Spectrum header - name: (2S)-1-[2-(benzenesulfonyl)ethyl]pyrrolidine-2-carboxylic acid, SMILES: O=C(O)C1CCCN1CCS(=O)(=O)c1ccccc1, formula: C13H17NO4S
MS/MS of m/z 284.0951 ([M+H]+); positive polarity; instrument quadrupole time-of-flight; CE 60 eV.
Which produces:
68.050: 21 C4H6N+, 69.057: 6 C4H7N+, 70.065: 56 C4H8N+, 77.039: 28 C6H5+, 81.057: 3 C5H7N+, 82.065: 15 C5H8N+, 84.080: 2 C5H10N+, 94.065: 8 C6H8N+, 96.081: 100 C6H10N+, 100.076: 32 C5H10NO+, 128.071: 4 C6H10NO2+
CCS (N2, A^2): 160.2
